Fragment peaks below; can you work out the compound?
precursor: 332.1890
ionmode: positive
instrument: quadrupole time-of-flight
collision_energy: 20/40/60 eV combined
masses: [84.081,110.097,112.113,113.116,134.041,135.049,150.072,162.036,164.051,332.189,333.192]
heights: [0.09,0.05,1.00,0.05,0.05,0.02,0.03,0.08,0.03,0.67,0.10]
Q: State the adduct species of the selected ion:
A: [M+H]+
Q: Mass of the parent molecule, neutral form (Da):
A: 331.1808
Q: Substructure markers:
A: 84.081 = tetrahydropyridinium (piperidine type)
Q: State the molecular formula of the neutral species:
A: C17H22FN5O
Q: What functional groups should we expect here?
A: amide, tertiary amine, benzene ring, piperidine, aryl fluoride
Q: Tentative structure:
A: CCN1CCC(N(C)C(=O)c2cn(-c3ccc(F)cc3)nn2)CC1
